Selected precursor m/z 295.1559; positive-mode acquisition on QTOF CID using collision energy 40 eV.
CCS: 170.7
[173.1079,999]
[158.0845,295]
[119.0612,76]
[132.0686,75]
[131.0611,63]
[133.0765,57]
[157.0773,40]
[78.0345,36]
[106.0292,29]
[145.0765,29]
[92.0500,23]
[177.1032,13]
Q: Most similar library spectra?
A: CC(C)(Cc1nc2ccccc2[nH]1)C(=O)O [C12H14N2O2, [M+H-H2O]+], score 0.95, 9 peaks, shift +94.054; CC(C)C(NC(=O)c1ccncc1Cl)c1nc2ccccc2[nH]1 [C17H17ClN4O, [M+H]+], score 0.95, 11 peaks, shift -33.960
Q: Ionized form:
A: [M+H]+
Q: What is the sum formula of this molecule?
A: C17H18N4O
Q: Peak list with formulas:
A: 173.1079 C11H13N2+, 158.0845 C10H10N2+, 119.0612 C7H7N2+
Q: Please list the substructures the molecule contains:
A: amide; benzene ring; pyridine; imidazole
Q: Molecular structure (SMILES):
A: CC(C)C(NC(=O)c1ccccn1)c1nc2ccccc2[nH]1
